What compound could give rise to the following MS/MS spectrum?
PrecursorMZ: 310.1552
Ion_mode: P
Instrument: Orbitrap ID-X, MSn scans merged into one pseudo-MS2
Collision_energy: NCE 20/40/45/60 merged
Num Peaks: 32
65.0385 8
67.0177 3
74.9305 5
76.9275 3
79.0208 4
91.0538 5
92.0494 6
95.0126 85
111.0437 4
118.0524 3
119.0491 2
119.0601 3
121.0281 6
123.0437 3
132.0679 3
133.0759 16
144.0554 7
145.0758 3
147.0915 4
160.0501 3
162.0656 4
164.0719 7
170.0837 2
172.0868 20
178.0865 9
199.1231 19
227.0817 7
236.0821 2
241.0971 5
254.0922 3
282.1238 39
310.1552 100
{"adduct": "[M+H]+", "formula": "C18H19N3O2", "groups": "phenol; benzene ring; imidazole", "smiles": "CCOc1ccc(C=Nc2nc3ccccc3n2CC)c(O)c1", "name": "5-ethoxy-2-{[(1-ethyl-1H-benzimidazol-2-yl)imino]methyl}phenol"}
